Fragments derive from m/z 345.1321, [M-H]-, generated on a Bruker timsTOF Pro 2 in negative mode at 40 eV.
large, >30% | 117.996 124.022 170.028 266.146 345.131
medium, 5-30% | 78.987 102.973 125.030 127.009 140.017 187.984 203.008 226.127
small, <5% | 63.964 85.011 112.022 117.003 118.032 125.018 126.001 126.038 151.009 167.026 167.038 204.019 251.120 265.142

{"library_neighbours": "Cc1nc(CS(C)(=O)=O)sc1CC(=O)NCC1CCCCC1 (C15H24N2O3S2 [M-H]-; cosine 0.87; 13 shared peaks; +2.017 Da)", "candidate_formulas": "C15H26N2O3S2 (+2.6 ppm), C11H22F3N4O3P (+3.5 ppm), C17H27ClO3S (+7.0 ppm); 75 CHNOPSFCl formulas within 10 ppm", "formula": "C15H26N2O3S2", "groups": "amide; sulfone; thiazole", "smiles": "CCC(CC)(CC)NC(=O)Cc1sc(CS(C)(=O)=O)nc1C", "name": "N-(3-ethylpentan-3-yl)-2-[2-(methanesulfonylmethyl)-4-methyl-1,3-thiazol-5-yl]acetamide"}
